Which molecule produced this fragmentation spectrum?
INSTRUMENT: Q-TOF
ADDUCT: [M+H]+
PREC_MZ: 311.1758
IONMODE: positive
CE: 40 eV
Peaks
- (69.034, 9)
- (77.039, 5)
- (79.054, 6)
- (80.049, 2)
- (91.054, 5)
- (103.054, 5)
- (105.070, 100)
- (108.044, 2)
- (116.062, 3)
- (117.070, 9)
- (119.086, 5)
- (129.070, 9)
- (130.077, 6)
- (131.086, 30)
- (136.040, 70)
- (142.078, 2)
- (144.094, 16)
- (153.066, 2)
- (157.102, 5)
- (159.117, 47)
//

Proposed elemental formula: C19H22N2O2. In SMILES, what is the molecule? Cc1ccc(C2CCCCN2C(=O)c2cc(C3CC3)on2)cc1.
